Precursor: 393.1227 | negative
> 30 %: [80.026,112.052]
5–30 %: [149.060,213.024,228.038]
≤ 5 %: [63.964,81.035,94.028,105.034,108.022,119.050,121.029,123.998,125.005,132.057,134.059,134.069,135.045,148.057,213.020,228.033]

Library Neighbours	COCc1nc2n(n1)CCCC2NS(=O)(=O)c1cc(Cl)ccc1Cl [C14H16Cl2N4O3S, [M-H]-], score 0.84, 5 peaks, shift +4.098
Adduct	[M-H]-
Candidate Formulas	C17H22N4O5S (-2.8 ppm), C15H21F3N4O3S (+3.4 ppm), C12H28ClN2O8P (+7.1 ppm), C15H19ClN8O3 (+7.9 ppm), C17H22F4N2O2S (-9.7 ppm); 156 CHNOPSFCl formulas within 10 ppm
Formula	C17H22N4O5S
Fragments	149.060 C9H9O2-, 119.050 C8H7O-, 112.052 C4H6N3O-, 105.034 C7H5O-, 80.026 C3H2N3-
Smiles	COCc1nc2n(n1)CCCC2NS(=O)(=O)c1ccc2c(c1)OCCCO2
Instrument	Bruker timsTOF Pro 2
Collision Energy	60 eV
Ccs	192.1
